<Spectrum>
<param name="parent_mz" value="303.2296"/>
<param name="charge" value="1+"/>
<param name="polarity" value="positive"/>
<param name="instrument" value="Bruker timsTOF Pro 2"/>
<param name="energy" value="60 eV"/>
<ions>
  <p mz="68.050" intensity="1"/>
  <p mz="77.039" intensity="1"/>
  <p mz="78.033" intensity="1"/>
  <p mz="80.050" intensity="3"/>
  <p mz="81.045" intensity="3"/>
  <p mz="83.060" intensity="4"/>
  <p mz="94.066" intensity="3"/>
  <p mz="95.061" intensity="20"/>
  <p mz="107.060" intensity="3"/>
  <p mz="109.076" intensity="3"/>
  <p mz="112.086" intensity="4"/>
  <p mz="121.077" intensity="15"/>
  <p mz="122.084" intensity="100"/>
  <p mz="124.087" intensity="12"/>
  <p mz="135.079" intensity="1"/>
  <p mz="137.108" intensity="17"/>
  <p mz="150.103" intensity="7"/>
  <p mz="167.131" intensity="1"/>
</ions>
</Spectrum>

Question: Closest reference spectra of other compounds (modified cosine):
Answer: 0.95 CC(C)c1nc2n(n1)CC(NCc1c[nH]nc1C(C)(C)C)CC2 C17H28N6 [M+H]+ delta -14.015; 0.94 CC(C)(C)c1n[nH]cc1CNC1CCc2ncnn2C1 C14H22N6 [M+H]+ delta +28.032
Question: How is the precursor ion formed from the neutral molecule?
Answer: [M+H]+
Question: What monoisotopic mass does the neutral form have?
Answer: 302.2219
Question: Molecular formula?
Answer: C16H26N6
Question: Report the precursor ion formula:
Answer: C16H27N6+
Question: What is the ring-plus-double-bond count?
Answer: 7
Question: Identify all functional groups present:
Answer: secondary amine, pyrazole
Question: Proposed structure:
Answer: CCc1nc2n(n1)CC(NCc1c[nH]nc1C(C)(C)C)CC2
Question: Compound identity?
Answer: N-[(3-tert-butyl-1H-pyrazol-4-yl)methyl]-2-ethyl-5H,6H,7H,8H-[1,2,4]triazolo[1,5-a]pyridin-6-amine
